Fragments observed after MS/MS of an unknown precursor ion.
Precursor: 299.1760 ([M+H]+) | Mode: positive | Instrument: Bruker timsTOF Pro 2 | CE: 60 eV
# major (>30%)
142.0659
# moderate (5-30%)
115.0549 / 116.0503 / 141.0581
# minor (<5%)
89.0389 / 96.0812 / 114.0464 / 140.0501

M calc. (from [M+H]+): 299.1760 - 1.0073 = 298.1687 Da
Only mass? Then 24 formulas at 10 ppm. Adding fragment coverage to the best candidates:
C11H22N8S -0.3 ppm, 26%
C9H24FN6O2P +1.6 ppm, 57%
C18H22N2O2 +2.0 ppm, 99%
C8H20F2N8O2 +3.3 ppm, 75%
C11H19FN8O +7.2 ppm, 42%
Consensus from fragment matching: C18H22N2O2 (+2.0 ppm error, RDBE 9).
Reading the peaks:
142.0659 C10H8N+, loss of C8H15NO2
141.0581 C10H7N+, loss of C8H16NO2
Substructures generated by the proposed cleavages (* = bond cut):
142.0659 *Cc1cccc2cccnc12
141.0581 *Cc1cccc2cccnc12
Identified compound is 2-{1-[(quinolin-8-yl)methyl]azepan-4-yl}acetic acid; C18H22N2O2; O=C(O)CC1CCCN(Cc2cccc3cccnc23)CC1
